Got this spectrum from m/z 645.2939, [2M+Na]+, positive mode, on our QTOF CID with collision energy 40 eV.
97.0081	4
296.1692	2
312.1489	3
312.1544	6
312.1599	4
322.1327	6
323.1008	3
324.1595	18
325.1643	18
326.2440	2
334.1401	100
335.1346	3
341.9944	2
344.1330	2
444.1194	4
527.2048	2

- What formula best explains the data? C14H21F4NO2
- What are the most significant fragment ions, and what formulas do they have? 334.1401 C14H21F4NNaO2+; 97.0081 C5H2FO+
- Ring/double-bond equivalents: 3
- Translate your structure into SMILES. O=C(CC1CCC(C(F)(F)F)CC1)N1CC(F)CC1CO
